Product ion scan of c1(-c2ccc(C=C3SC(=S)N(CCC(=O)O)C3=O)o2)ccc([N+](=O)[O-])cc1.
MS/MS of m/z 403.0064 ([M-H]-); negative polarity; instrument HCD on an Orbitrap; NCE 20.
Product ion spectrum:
# +++ (30-100%)
57.9752, 330.9839
# ++ (5-30%)
44.9979
